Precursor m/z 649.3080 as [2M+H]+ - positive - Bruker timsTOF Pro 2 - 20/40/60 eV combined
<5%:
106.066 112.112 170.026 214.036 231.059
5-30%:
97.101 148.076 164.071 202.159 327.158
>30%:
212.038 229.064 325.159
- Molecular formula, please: C16H24N2O3S
- Assigned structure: c1(CNC(C)=O)ccc(S(=O)(=O)NCC2CCCCC2)cc1
